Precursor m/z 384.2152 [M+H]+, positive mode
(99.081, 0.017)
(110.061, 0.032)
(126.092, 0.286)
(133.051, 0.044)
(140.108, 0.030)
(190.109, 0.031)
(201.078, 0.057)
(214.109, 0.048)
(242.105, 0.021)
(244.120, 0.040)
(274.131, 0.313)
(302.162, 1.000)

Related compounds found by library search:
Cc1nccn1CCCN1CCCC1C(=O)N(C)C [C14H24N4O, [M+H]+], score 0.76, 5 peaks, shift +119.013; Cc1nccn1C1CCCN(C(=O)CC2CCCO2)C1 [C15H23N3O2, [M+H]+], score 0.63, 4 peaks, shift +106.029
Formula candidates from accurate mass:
C19H25N7O2 (+2.5 ppm), C15H30FN3O7 (+3.0 ppm), C11H29N9O4S (+4.2 ppm), C17H35FNO3PS (+5.2 ppm), C18H29N3O6 (+6.0 ppm); 50 CHNOPSFCl formulas within 10 ppm
Elemental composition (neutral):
C19H25N7O2
What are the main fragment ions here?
302.162 C15H20N5O2+, 274.131 C13H16N5O2+, 214.109 C11H12N5+, 201.078 C10H9N4O+, 126.092 C7H12NO+
Anyone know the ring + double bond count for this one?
11
Best-matching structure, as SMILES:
COC1(c2nc(-c3cnccn3)no2)CCN(CCCn2ccnc2C)CC1
Instrument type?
Bruker timsTOF Pro 2
Energy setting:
40 eV
CCS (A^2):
183.6
